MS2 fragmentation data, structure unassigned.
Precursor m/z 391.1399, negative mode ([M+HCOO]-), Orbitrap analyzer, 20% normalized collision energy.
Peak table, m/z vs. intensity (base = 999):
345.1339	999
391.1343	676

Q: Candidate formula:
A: C19H22O6
Q: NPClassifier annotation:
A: Shikimates and Phenylpropanoids > Lignans > Arylnaphthalene and aryltetralin lignans
Q: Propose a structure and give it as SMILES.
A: COc1cc2c(cc1O)C(c1ccc(O)c(O)c1)C(CO)C(CO)C2
Q: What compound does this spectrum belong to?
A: Isotaxiresinol
Q: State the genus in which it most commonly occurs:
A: Taxus
